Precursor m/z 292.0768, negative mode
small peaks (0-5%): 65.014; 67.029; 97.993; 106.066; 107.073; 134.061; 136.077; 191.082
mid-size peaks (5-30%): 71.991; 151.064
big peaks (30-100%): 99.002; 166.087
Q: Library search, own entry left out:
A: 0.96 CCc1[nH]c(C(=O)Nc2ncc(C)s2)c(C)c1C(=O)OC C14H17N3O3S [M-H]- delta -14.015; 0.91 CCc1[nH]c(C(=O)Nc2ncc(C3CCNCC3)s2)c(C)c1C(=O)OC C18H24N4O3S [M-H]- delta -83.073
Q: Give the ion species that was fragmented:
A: [M-H]-
Q: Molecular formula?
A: C13H15N3O3S
Q: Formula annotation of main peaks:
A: 191.082 C10H11N2O2-; 166.087 C9H12NO2-; 151.064 C8H9NO2-; 99.002 C3H3N2S-
Q: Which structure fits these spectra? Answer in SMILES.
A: CCc1[nH]c(C(=O)Nc2nccs2)c(C)c1C(=O)OC
Q: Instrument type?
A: Bruker timsTOF Pro 2
Q: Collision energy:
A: 40 eV
Q: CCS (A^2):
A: 167.8
